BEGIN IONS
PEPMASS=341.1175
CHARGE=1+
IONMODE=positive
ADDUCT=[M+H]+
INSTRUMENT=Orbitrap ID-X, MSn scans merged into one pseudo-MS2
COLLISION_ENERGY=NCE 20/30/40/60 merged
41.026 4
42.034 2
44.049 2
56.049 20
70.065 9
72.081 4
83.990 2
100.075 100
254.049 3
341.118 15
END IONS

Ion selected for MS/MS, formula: C16H17N6OS+
Determine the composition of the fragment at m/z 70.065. C4H8N+
Any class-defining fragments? 100.075 = methylene-morpholinium
Formula: C16H16N6OS
RDBE: 12
Which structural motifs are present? tertiary amine, benzene ring, indole, morpholine
Propose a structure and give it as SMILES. c1ccc2c(-c3nn4c(CN5CCOCC5)nnc4s3)c[nH]c2c1
